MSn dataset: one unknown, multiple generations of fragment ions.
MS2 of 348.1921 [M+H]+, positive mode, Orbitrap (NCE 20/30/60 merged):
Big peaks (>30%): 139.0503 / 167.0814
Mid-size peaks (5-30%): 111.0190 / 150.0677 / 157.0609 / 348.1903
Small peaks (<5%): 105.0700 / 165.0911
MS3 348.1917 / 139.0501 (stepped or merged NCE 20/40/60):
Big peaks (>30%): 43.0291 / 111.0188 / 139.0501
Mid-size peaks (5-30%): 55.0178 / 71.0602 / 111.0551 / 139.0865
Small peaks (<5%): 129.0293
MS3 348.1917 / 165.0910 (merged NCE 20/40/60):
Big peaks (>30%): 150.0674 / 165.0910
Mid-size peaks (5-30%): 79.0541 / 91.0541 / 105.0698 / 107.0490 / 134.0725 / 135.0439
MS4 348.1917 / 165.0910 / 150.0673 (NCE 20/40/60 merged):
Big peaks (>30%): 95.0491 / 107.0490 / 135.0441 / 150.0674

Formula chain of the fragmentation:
C18H26N3O4+, minus C12H19NO2 gives C6H7N2O2+
C18H26N3O4+, minus C8H13N3O2 gives C10H13O2+, minus CH3 gives C9H10O2+
Anyone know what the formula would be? C18H25N3O4. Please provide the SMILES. C(Cc1ccc(OC)c(OC)c1)NC(=O)c1cn(CC)nc1OCC.
